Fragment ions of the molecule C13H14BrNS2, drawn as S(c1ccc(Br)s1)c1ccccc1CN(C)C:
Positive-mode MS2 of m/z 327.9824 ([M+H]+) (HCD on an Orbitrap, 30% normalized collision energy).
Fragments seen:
mass	RelativeIntensity	Ion
202.9985	426	C11H7S2+
204.0062	999	C11H8S2+
282.9250	80	C11H8BrS2+
327.9825	27	C13H15BrNS2+
